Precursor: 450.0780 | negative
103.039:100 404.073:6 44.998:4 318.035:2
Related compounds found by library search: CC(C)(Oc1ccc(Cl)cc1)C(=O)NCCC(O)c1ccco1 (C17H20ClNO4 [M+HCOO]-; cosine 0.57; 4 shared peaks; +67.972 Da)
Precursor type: [M+HCOO]-
Uncharged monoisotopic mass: 405.0802
Formula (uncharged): C20H20ClNO4S
Assigned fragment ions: 404.073 C20H19ClNO4S-
Determine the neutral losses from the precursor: CH2O2 (formic acid from the adduct) to 404.073
Give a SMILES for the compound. CC(C)(Oc1ccc(Cl)cc1)C(=O)NCC(O)c1ccc(-c2ccsc2)o1
Instrument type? Orbitrap ID-X
Energy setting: NCE 15%
